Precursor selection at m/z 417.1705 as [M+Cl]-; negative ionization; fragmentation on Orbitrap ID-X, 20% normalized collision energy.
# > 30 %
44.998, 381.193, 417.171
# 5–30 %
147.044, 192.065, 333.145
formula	C21H26N4O3
neutral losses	ClH (hydrogen chloride) to 381.193
smiles	C1CC(CNC(=O)CNC(=O)c2cccc(OC)c2)CCN1c1ccncc1
